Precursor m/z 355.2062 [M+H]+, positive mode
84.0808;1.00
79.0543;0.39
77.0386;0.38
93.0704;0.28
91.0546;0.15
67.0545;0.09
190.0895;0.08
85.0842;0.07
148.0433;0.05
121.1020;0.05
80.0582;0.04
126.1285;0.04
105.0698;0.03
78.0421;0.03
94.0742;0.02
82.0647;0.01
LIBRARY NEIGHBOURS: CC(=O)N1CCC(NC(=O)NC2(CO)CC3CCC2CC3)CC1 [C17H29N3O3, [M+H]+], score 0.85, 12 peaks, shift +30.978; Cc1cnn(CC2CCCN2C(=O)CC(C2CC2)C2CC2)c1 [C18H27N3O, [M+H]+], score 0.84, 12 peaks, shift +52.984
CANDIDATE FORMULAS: C17H35ClO3S (-1.8 ppm), C18H30N2O3S (+3.4 ppm), C18H30F4S (-4.3 ppm), C15H32ClFN4S (-8.8 ppm); 40 CHNOPSFCl formulas within 10 ppm
FORMULA: C18H30N2O3S
SMILES: CCCS(=O)(=O)N1CCCCC1C(=O)N1CC2(CCC2)C1C1CC1
NAME: 1-cyclopropyl-2-[1-(propane-1-sulfonyl)piperidine-2-carbonyl]-2-azaspiro[3.3]heptane
INSTRUMENT: Bruker timsTOF Pro 2
COLLISION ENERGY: 60 eV
CCS: 182.3
